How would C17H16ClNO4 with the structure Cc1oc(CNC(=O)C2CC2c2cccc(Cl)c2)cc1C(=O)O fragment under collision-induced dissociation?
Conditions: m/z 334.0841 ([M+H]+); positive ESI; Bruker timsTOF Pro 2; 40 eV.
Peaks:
- +++ (>30%): 121.0291	139.0394	144.0581
- + (<5%): 93.0347	116.0614	125.0149	151.0320	161.0144
Ion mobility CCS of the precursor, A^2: 186.8
